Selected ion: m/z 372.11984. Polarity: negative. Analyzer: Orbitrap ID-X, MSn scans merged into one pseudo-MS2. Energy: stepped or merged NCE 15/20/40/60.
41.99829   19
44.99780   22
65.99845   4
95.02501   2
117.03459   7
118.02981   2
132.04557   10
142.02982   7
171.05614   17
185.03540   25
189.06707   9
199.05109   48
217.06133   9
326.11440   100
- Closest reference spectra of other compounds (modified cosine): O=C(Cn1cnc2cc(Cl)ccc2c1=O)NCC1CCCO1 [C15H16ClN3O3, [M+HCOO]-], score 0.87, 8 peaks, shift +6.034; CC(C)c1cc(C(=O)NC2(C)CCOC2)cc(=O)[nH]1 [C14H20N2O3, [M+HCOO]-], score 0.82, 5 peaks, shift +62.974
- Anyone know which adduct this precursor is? [M+HCOO]-
- Chemical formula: C17H17N3O4
- Structure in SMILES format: O=C(Cn1cnc2c(oc3ccccc32)c1=O)NC1CCOCC1
